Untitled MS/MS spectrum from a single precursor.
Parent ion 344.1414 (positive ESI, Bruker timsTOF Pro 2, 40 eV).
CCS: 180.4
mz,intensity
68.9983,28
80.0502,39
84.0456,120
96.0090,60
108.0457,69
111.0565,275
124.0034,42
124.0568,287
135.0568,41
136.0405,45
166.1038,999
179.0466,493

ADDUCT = [M+H]+
FORMULA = C18H18FN3O3
SMILES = CC1(C)CN(C(=O)c2c[nH]c(=O)n(C3CC3)c2=O)c2cc(F)ccc21
